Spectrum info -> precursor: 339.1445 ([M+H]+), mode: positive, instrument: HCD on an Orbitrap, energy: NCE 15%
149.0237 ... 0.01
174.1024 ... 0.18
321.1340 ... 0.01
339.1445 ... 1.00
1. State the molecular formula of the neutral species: C18H18N4O3
2. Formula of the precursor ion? C18H19N4O3+
3. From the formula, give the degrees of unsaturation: 12
4. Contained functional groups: amide; benzene ring; pyridine; imidazole
5. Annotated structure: c1c(C(=O)NCCc2nc3cccnc3n2CC)ccc2c1OCO2
6. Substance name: N-(2-{3-ETHYL-3H-IMIDAZO[4,5-B]PYRIDIN-2-YL}ETHYL)-2H-1,3-BENZODIOXOLE-5-CARBOXAMIDE
